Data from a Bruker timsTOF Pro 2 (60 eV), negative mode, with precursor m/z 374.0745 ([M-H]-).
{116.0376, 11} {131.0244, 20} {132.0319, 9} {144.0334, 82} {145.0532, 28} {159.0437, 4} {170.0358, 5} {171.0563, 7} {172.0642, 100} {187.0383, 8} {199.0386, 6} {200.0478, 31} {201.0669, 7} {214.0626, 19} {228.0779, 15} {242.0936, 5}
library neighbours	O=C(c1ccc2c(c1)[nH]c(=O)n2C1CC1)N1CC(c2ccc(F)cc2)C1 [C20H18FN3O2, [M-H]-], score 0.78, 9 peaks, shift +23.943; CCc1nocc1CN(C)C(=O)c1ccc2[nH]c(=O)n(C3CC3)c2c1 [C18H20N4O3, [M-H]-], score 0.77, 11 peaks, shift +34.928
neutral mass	375.0808
candidate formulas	C18H18ClN3O2S (+2.5 ppm), C16H9N9O3 (-2.8 ppm), C10H14ClF4N7O2 (-4.2 ppm), C16H17ClF3N3S (+9.1 ppm); 136 CHNOPSFCl formulas within 10 ppm
formula	C18H18ClN3O2S
precursor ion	C18H17ClN3O2S-
fragments	242.0936 C13H12N3O2-; 228.0779 C12H10N3O2-; 214.0626 C11H8N3O2-; 201.0669 C11H9N2O2-; 171.0563 C10H7N2O-; 131.0244 C7H3N2O-; 116.0376 C7H4N2-
smiles	c1(C(=O)N(CC)Cc2ccc(Cl)s2)ccc2[nH]c(=O)n(C3CC3)c2c1
